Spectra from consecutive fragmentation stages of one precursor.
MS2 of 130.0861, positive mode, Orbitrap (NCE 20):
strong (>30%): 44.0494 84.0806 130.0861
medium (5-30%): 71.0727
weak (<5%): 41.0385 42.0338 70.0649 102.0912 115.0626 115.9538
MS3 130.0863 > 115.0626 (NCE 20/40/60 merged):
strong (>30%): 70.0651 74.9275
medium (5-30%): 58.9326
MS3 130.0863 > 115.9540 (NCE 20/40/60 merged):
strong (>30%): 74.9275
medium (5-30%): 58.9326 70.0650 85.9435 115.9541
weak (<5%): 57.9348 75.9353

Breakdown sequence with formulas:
C6H12NO2+ -(CH3)-> C5H9NO2+
Adduct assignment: [M+H]+. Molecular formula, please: C6H11NO2. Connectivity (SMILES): CN(CC(=O)O)C1CC1.
